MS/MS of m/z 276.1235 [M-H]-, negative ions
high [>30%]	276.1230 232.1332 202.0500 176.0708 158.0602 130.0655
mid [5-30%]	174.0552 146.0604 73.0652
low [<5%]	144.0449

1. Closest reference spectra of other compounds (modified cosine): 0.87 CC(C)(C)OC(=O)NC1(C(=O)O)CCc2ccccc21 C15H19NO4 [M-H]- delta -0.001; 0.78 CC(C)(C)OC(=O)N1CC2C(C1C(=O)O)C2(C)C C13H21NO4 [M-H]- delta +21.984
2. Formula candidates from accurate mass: C9H20N5O3P (+1.4 ppm), C15H19NO4 (-2.3 ppm), C8H19N7O2S (-4.8 ppm); 9 CHNOPSFCl formulas within 5 ppm
3. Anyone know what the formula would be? C15H19NO4
4. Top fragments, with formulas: 202.0500 C11H8NO3-; 176.0708 C10H10NO2-; 130.0655 C9H8N-
5. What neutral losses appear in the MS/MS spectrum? C5H8O2 (a Boc group, as isobutene + CO2) to 176.0708
6. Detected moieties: carboxylic acid; carbamate; benzene ring
7. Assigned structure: CC(C)(C)OC(=O)N1c2ccccc2CCC1C(=O)O
8. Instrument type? Orbitrap ID-X
9. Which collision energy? 15% (normalized)
